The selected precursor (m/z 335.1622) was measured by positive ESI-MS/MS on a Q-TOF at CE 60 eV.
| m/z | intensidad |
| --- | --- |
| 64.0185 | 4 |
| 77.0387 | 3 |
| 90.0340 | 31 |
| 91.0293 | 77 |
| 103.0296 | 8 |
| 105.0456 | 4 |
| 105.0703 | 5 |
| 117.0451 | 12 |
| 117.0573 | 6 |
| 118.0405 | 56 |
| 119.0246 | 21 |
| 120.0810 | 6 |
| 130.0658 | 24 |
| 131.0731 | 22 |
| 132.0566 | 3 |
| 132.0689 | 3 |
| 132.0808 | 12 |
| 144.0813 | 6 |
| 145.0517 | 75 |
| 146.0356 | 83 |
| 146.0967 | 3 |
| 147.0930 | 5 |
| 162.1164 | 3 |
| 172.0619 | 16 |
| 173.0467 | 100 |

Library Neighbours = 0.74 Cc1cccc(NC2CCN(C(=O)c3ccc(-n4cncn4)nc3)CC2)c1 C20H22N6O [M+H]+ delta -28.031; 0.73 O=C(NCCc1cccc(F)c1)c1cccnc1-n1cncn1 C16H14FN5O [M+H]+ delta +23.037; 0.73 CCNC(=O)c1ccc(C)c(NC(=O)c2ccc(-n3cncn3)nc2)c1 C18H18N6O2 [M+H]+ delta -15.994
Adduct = [M+H]+
Candidate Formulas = C18H18N6O (+2.1 ppm), C12H20F2N6O3 (-4.7 ppm), C11H23N6O4P (+9.2 ppm); 48 CHNOPSFCl formulas within 10 ppm
Formula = C18H18N6O
Rdbe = 13
Groups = amide, aniline nitrogen, benzene ring, pyridine
Smiles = CN1CCN(C(=O)c2cccnc2-n2cncn2)Cc2ccccc21
